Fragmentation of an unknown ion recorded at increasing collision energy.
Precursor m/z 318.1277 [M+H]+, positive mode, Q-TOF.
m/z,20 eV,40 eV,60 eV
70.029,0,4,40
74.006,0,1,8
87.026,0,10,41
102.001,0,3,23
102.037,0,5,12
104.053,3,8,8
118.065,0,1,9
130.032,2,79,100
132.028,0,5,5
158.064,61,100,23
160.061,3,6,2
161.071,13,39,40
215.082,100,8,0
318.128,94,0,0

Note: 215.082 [C12H11N2O2+] is the top peak at low CE, replaced by 130.032 [C5H8NOS+] once the energy is high.
Note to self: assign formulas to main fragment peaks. 215.082 C12H11N2O2+; 161.071 C9H9N2O+; 158.064 C7H12NOS+; 130.032 C5H8NOS+; 102.037 C4H8NS+; 102.001 C3H4NOS+; 87.026 C4H7S+; 70.029 C3H4NO+. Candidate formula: C16H19N3O2S. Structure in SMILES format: Cc1cccc2c(=O)n(CCC(=O)N3CCSCC3)cnc12.
